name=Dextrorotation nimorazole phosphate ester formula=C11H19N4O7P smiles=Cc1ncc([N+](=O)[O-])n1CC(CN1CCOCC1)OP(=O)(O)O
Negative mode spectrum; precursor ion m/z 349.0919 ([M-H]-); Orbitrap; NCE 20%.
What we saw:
mz <- c(78.959, 95.962, 96.970, 126.031, 222.053, 273.088, 302.090, 349.090)
intensity <- c(0.829, 0.049, 0.677, 0.703, 0.705, 0.037, 0.577, 1.000)
